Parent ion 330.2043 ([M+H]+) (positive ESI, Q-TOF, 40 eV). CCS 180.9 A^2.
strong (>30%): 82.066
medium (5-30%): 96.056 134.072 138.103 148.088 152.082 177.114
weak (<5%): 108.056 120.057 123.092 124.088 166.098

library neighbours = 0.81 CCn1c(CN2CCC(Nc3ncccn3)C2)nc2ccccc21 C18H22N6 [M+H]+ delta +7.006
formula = C16H23N7O
fragments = 177.114 C9H13N4+, 148.088 C8H10N3+, 138.103 C7H12N3+, 134.072 C7H8N3+, 82.066 C5H8N+
smiles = Cc1nn(C)c(C)c1NC(=O)CN1CCC(Nc2ncccn2)C1
